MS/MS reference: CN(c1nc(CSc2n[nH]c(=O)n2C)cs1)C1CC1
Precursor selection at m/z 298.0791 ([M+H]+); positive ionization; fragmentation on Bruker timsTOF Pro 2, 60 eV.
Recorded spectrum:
151.0334; 1.00 [C7H7N2S+] / 133.0765; 0.80 / 126.0374; 0.31 / 119.0610; 0.30 / 94.0656; 0.25 / 93.0583; 0.30 / 70.9955; 0.75 / 70.0655; 0.32 [C4H8N+]
CCS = 164.8
